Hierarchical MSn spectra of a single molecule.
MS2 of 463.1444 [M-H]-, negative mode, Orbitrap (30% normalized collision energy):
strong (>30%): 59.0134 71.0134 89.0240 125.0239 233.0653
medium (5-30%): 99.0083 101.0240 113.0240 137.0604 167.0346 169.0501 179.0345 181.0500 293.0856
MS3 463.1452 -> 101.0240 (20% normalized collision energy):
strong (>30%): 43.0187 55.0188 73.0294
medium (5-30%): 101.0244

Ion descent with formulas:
C19H27O13- -(C15H22O10)-> C4H5O3-
- Identify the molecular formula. C19H28O13
- Any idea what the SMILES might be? COc1cc(OC2OC(COC3OCC(O)(CO)C3O)C(O)C(O)C2O)cc(OC)c1O
